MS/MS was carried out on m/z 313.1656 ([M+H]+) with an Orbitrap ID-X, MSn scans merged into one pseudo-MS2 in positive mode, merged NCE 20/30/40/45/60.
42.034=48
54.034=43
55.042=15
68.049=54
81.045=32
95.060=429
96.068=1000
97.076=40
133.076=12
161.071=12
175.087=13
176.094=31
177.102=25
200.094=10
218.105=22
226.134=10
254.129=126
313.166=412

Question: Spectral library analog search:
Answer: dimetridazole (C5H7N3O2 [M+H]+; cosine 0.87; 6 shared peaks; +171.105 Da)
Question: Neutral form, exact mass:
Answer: 312.1586
Question: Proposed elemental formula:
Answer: C17H20N4O2
Question: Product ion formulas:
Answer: 254.129 C15H16N3O+; 176.094 C10H12N2O+; 97.076 C5H9N2+; 96.068 C5H8N2+; 95.060 C5H7N2+; 81.045 C4H5N2+; 42.034 C2H4N+
Question: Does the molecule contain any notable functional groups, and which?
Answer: amide, benzene ring, indole, imidazole
Question: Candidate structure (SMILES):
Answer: O=C(C)Nc1c(OCc2cncn2C)n(C)c2c(C)cccc12
